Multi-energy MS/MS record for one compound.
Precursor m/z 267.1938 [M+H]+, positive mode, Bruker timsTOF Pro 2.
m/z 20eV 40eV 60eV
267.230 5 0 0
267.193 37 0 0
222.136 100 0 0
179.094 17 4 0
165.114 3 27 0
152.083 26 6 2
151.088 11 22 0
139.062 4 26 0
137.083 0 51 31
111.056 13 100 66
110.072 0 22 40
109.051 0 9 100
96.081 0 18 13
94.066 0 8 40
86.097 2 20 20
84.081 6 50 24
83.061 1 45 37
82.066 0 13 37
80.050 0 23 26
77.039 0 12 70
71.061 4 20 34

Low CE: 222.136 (C10H16N5O+) most intense. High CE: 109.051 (C4H5N4+) most intense.
{"fragments": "222.136 C10H16N5O+; 179.094 C8H11N4O+; 165.114 C8H13N4+; 139.062 C5H7N4O+; 137.083 C6H9N4+; 111.056 C5H7N2O+; 109.051 C4H5N4+; 96.081 C6H10N+", "formula": "C12H22N6O", "smiles": "C(NC(=O)c1cn(CCN)nn1)C(C1CC1)N(C)C"}
